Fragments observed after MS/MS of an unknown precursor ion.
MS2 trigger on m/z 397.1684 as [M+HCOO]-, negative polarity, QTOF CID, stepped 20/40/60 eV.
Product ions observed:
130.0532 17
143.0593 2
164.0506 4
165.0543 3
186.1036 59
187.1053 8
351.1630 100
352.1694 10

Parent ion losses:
CH2O2 (formic acid from the adduct) to 351.1630
Which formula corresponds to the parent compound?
C20H21FN4O
Which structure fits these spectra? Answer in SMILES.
Cc1nn(-c2ccccc2)c(C)c1NC(=O)NC(C)c1ccc(F)cc1
